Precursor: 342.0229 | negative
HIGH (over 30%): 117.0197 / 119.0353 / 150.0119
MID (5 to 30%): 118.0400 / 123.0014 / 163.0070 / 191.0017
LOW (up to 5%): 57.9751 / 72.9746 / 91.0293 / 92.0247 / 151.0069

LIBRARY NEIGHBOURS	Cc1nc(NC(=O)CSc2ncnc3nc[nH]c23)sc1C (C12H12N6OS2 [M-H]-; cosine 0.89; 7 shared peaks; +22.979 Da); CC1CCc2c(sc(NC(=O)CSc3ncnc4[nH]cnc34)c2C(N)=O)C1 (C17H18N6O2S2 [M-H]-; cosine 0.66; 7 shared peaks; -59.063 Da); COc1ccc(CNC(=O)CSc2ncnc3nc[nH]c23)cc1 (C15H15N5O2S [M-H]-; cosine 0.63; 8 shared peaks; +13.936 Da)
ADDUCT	[M-H]-
CANDIDATE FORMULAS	C8H16ClF2NO7S (-0.7 ppm), C10H14ClNO10 (-1.3 ppm), C13H9N7OS2 (-2.4 ppm), C14H12Cl2FN3O2 (+3.3 ppm), C11H18ClNO5S2 (-3.8 ppm); 55 CHNOPSFCl formulas within 5 ppm
FORMULA	C13H9N7OS2
PRECURSOR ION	C13H8N7OS2-
FRAGMENTS	163.0070 C6H3N4S-; 150.0119 C6H4N3S-; 119.0353 C5H3N4-; 117.0197 C5HN4-; 72.9746 C2HOS-
GROUPS	amide; thioether; benzene ring; imidazole; pyrimidine
SMILES	O=C(CSc1ncnc2nc[nH]c12)Nc1cccc2nsnc12
INSTRUMENT	Orbitrap ID-X
COLLISION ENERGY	60% (normalized)
